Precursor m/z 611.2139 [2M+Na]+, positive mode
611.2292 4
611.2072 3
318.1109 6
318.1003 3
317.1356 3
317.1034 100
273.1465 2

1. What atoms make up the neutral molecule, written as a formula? C16H14N4O2
2. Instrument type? Bruker timsTOF Pro 2
3. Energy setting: stepped 20/40/60 eV
